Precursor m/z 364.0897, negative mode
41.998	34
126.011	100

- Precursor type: [M-H]-
- Possible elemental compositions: C17H20ClN3O2S (+1.4 ppm), C9H24ClN5O4S2 (+3.2 ppm), C22H17ClFNO (-3.5 ppm); 60 CHNOPSFCl formulas within 5 ppm
- Identify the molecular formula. C17H20ClN3O2S
- Annotated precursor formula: C17H19ClN3O2S-
- Interpreted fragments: 126.011 C6H5ClN-, 41.998 CNO-
- Diagnostic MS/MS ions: 41.998 = cyanate
- SMILES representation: O=C(NCC(c1cccs1)N1CCOCC1)Nc1cccc(Cl)c1
- MS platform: Orbitrap ID-X
- Collision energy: 30% (normalized)
